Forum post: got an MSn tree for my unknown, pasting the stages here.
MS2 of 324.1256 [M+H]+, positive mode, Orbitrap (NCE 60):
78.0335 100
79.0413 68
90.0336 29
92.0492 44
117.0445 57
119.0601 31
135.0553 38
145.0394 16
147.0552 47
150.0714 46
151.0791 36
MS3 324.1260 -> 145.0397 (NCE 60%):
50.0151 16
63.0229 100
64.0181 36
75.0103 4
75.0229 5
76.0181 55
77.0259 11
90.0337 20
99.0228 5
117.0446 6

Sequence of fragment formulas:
C17H15FN5O+ -(C9H10FN3)-> C8H5N2O+
Write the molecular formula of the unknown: C17H14FN5O
Proposed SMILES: n1nccn1-c1cncc(C(=O)N2CCCc3ccc(F)cc32)c1
